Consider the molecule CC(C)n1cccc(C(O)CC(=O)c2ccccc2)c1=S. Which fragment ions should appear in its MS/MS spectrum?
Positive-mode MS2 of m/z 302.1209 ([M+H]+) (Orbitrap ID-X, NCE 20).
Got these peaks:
62.018 [4%]
105.033 [56%]
121.011 [2%]
182.063 [12%]
242.063 [17%]
251.131 [3%]
284.110 [100%]
